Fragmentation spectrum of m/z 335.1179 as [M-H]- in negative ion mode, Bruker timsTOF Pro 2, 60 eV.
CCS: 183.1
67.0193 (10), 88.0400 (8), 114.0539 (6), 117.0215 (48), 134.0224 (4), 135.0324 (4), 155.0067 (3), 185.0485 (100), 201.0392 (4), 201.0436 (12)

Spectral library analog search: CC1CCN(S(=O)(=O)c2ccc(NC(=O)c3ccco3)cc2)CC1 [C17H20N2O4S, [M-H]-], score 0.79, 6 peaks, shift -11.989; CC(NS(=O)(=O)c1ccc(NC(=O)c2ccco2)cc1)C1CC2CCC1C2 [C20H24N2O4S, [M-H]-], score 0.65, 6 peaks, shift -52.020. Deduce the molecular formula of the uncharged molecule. C17H21ClN2O3. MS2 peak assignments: 88.0400 C3H6NO2-, 67.0193 C4H3O-. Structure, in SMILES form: COCC(=O)NC1CN(C(=O)C2(Cc3ccccc3Cl)CC2)C1.
